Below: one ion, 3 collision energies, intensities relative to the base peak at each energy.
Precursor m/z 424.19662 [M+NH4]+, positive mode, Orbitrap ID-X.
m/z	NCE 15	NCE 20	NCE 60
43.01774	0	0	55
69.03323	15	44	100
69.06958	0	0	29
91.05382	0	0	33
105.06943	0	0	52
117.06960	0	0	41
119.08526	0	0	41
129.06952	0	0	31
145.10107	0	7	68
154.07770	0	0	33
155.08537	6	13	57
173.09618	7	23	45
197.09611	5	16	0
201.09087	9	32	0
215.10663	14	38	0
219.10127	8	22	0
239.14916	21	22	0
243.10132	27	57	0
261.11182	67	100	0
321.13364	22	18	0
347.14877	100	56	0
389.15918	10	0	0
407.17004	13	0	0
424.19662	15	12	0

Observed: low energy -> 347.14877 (C19H23O6+) base peak; high energy -> 69.03323 (C4H5O+) base peak.
{"formula": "C21H26O8", "smiles": "C=C(C)C(=O)OC1C2C(=C)C(=O)OC2CC(C)C=CC(=O)C(C)(O)C1OC(C)=O"}
